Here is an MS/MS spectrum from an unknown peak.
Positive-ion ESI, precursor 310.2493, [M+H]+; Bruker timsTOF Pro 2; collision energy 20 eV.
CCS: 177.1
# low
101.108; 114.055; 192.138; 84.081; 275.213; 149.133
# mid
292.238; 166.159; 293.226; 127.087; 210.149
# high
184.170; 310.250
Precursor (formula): C17H32N3O2+
What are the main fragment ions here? 292.238 C17H30N3O+, 184.170 C11H22NO+, 166.159 C11H20N+
Neutral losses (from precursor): H2O (water) to 292.238
Suggest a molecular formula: C17H31N3O2
Structural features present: alcohol, primary amine, urea, pyrrolidine
Structure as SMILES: C(NC(=O)N1CCCC1C1CC(C)CCC1O)C1(N)CCC1
